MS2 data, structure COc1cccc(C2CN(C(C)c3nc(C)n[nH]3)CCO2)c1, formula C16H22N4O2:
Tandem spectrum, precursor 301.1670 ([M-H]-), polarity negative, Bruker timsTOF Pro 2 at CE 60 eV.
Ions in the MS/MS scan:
strong (>30%): 108.057 [C5H6N3-]
medium (5-30%): 146.061 [C9H8NO-] 121.029 [C7H5O2-]
weak (<5%): 144.046 [C9H6NO-] 95.048 [C6H7O-]
Collision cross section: 172.7
